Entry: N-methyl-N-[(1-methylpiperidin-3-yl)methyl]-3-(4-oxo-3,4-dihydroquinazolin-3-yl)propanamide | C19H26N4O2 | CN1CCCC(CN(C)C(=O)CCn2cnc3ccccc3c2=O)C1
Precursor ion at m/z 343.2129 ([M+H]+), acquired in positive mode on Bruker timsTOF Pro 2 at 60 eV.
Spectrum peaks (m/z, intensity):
ms2 <- data.frame(mz = c(81.070, 84.081, 97.090, 98.097, 104.050, 110.097, 112.113, 129.045, 130.029, 143.156, 147.056, 197.166),
  intensity = c(3, 12, 2, 11, 4, 14, 70, 4, 4, 2, 100, 7),
  label = c("C6H9+", "C5H10N+", "C6H11N+", "C6H12N+", NA, "C7H12N+", "C7H14N+", "C8H5N2+", "C8H4NO+", "C8H19N2+", "C8H7N2O+", "C11H21N2O+"))
